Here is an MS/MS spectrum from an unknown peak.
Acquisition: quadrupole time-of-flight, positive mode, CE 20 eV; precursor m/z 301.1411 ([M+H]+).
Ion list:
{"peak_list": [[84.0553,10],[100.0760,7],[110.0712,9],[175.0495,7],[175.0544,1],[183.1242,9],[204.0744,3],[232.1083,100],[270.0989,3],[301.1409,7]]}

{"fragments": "232.1083 C12H14N3O2+, 110.0712 C5H8N3+, 84.0553 C3H6N3+", "formula": "C14H16N6O2", "rdbe": "10", "smiles": "n1cncn1CCCNC(=O)c1cc(C)nc2onc(C)c12"}
